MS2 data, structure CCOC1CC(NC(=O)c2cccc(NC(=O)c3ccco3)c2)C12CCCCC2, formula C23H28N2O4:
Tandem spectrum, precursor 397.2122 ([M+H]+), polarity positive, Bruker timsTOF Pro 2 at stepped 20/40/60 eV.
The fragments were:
high (>30%): 214.051, 397.214
mid (5-30%): 95.014, 121.102, 130.066, 158.061, 186.056, 231.078, 351.171
low (<5%): 79.056, 93.071, 131.056
